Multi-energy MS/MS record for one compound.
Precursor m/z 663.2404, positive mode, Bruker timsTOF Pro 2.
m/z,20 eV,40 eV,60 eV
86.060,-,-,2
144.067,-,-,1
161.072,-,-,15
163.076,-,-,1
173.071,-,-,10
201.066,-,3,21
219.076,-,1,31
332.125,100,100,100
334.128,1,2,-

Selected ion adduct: [2M+H]+. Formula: C16H17N3O5. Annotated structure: c1ccc(C)c2ncn(CC(=O)N3CCOCC3C(=O)O)c(=O)c12.
